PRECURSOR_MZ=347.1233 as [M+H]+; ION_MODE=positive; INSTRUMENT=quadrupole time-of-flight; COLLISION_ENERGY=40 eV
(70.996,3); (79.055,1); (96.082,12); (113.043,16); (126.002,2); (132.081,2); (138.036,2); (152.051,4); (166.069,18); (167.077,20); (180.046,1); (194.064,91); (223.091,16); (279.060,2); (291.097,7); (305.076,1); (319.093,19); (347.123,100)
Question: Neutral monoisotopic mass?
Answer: 346.1151
Question: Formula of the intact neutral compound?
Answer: C18H19FN2O2S
Question: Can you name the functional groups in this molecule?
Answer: amide, benzene ring, thiazole, aryl fluoride
Question: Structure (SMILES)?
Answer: Cc1nc(C2CCCC2)sc1C(=O)N1CCOc2ccc(F)cc21
